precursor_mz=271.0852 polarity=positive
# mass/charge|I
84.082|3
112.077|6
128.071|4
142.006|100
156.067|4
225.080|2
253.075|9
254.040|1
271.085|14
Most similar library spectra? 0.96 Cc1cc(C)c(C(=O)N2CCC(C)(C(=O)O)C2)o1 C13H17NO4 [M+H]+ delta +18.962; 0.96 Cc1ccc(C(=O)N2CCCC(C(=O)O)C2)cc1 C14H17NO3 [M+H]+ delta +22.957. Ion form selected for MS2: [M+H]+. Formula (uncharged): C12H15ClN2O3. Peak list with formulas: 253.075 C12H14ClN2O2+; 156.067 C7H10NO3+; 142.006 C6H5ClNO+; 128.071 C6H10NO2+; 112.077 C6H10NO+. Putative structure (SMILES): Cn1cc(Cl)cc1C(=O)N1CCCC(C(=O)O)C1. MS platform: Bruker timsTOF Pro 2. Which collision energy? 20 eV. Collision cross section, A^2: 156.7.
